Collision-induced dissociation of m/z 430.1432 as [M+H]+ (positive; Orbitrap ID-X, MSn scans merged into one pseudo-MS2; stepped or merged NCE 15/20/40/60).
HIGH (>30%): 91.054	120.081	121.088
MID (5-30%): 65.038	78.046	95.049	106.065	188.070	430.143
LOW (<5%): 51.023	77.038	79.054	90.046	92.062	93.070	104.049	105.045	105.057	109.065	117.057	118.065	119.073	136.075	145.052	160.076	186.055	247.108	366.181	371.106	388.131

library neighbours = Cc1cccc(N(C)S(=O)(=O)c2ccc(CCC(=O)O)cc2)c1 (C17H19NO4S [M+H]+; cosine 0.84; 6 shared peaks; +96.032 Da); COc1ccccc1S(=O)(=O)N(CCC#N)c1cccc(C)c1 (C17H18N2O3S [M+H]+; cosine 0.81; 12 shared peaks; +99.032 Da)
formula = C21H23N3O5S
fragments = 121.088 C8H11N+, 120.081 C8H10N+, 106.065 C7H8N+, 91.054 C7H7+, 78.046 C6H6+
name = N-(4-{4-METHOXY-3-[METHYL(4-METHYLPHENYL)SULFAMOYL]PHENYL}-3-METHYL-1,2-OXAZOL-5-YL)ACETAMIDE
smiles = COc1ccc(-c2c(C)noc2NC(C)=O)cc1S(=O)(=O)N(C)c1ccc(C)cc1
